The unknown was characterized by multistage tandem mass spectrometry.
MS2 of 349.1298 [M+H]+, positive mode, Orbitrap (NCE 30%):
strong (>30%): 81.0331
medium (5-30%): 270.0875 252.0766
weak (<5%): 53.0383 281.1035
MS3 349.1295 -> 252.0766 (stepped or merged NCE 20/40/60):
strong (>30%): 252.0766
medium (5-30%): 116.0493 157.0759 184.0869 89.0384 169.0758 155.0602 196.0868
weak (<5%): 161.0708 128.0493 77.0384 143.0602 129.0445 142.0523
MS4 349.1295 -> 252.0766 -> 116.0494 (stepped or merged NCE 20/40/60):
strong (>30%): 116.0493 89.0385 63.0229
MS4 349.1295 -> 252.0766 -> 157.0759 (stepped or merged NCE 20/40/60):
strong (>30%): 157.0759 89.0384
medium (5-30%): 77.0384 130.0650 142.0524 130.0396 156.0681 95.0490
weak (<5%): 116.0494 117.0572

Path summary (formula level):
C19H17N4O3+ -(C5H7NO)-> C14H10N3O2+
Formula	C19H16N4O3
Smiles	c1(C)nn(-c2ccccc2)c2[nH]cc(C(=O)NCc3ccco3)c(=O)c12
